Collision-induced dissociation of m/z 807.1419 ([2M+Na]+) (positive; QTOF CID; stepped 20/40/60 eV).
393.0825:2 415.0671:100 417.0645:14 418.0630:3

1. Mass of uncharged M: 392.0766
2. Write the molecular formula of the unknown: C20H16N4OS2
3. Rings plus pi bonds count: 15
